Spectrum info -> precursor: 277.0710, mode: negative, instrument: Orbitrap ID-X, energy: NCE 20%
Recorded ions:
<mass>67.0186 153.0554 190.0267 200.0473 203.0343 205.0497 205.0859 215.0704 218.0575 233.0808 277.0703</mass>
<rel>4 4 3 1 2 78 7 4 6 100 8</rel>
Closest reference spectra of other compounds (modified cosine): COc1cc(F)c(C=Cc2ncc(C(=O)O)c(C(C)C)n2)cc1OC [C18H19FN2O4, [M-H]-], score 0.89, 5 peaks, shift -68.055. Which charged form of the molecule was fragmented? [M-H]-. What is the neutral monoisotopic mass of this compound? 278.0790. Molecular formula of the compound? C14H14O6. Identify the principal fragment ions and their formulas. 233.0808 C13H13O4-, 218.0575 C12H10O4-, 215.0704 C13H11O3-, 205.0859 C12H13O3-, 205.0497 C11H9O4-. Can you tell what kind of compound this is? Organoheterocyclic compounds > Benzopyrans > 1-benzopyrans. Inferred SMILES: COc1cc(OC)c2c(=O)cc(CCC(=O)O)oc2c1.
